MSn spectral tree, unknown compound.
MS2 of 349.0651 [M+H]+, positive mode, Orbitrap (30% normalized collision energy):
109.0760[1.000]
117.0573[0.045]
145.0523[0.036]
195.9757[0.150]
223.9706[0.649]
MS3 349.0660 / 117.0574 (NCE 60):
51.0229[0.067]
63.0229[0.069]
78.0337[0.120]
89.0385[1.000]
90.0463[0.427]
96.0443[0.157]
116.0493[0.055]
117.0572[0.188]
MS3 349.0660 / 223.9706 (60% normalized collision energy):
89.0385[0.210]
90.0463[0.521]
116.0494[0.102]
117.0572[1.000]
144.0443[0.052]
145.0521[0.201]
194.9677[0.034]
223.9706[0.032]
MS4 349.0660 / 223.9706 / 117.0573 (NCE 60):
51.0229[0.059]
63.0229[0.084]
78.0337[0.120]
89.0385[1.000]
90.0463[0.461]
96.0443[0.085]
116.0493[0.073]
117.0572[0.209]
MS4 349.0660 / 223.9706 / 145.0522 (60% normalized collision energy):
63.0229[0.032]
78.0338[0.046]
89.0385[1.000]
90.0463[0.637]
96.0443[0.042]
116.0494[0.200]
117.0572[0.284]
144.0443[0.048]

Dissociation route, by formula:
C15H18BrN4O+, minus C7H11BrN3O gives C8H7N+
C15H18BrN4O+, minus C6H11N3 gives C9H7BrNO+, minus CBrO gives C8H7N+
C15H18BrN4O+, minus C6H11N3 gives C9H7BrNO+, minus Br gives C9H7NO+
1. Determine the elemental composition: C15H17BrN4O
2. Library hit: 5-bromo-2-cyclopropyl-N-[2-(1-methyl-1H-pyrazol-4-yl)ethyl]pyridine-3-carboxamide
3. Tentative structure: Cn1cc(CCNC(=O)c2cc(Br)cnc2C2CC2)cn1
